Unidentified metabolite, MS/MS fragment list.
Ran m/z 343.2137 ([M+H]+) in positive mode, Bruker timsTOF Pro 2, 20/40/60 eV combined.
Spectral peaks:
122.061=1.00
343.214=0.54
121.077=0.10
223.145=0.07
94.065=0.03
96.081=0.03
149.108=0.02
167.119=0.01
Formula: C19H26N4O2
Smiles: CCN(C(=O)c1ccn(C)c1C)C1CN(C(=O)c2ccn(C)c2C)C1
